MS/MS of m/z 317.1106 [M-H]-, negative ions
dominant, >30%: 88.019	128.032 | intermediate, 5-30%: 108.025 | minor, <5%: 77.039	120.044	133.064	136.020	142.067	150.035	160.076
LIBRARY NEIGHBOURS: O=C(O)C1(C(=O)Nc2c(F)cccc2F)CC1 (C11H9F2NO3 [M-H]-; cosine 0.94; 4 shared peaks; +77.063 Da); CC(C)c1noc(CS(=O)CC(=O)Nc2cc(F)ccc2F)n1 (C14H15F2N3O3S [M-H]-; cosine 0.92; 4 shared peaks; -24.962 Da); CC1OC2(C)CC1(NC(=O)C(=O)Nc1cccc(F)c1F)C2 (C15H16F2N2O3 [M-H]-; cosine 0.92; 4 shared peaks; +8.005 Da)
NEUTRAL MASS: 318.1180
FORMULA: C17H16F2N2O2
PRECURSOR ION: C17H15F2N2O2-
SMILES: O=C(CCCNC(=O)c1ccccc1)Nc1c(F)cccc1F
INSTRUMENT: Bruker timsTOF Pro 2
COLLISION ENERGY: 60 eV
CCS: 195.6
